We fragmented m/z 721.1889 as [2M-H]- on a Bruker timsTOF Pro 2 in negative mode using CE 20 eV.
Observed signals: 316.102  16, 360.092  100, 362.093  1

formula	C18H19NO5S
fragments	360.092 C18H18NO5S-, 316.102 C17H18NO3S-
groups	carboxylic acid; sulfonamide; benzene ring
smiles	CC1Cc2cc(S(=O)(=O)NCc3ccccc3CC(=O)O)ccc2O1
